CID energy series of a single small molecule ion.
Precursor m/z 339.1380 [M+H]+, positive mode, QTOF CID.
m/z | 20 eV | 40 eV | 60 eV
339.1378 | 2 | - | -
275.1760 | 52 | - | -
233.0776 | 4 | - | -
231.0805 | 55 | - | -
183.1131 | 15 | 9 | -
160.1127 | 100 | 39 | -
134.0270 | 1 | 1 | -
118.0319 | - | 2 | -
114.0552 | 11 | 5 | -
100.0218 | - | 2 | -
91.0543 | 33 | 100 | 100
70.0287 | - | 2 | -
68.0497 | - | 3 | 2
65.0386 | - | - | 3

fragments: 231.0805 C9H15N2O3S+, 183.1131 C9H15N2O2+, 114.0552 C5H8NO2+, 91.0543 C7H7+
formula: C16H22N2O4S
smiles: O=C(C1CCCN1S(=O)(=O)Cc1ccccc1)N1CCOCC1
name: 4-(1-phenylmethanesulfonylpyrrolidine-2-carbonyl)morpholine
